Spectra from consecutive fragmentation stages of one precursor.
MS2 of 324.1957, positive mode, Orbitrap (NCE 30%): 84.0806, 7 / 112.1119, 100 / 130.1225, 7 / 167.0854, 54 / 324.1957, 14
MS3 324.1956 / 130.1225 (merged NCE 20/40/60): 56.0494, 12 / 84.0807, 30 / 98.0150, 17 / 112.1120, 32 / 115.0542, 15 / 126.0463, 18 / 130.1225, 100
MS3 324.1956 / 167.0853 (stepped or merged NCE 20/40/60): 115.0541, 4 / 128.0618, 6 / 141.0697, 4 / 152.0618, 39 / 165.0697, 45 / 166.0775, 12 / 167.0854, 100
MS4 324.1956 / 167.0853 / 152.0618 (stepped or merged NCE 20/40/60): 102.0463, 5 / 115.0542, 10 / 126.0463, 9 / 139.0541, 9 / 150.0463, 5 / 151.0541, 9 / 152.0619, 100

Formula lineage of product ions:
C21H26NO2+, minus C14H10O gives C7H16NO+
C21H26NO2+, minus C8H15NO2 gives C13H11+, minus CH3 gives C12H8+
adduct	[M+H]+
formula	C21H25NO2
smiles	CCN1CCCC(OC(=O)C(c2ccccc2)c2ccccc2)C1
name	piperidolate
